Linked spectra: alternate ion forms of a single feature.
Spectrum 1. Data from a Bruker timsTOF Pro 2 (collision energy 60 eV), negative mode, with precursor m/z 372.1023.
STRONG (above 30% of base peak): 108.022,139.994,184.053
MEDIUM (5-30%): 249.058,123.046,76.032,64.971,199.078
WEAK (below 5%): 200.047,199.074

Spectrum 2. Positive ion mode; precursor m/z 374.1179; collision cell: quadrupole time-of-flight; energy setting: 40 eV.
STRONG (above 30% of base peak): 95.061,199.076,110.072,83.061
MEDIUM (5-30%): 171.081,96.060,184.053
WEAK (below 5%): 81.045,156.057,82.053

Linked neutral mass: 373.1096 from 372.1023 as [M-H]-, 373.1106 from 374.1179 as [M+H]+
1. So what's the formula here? C18H19N3O4S
2. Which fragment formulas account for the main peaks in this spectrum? from the [M+H]+ precursor, 199.076 C13H11O2+; 171.081 C12H11O+; 110.072 C5H8N3+; 95.061 C5H7N2+; 83.061 C4H7N2+
3. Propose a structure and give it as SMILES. O=S(=O)(NCc1ccnn1C)c1ccc(Oc2ccc(OC)cc2)cc1
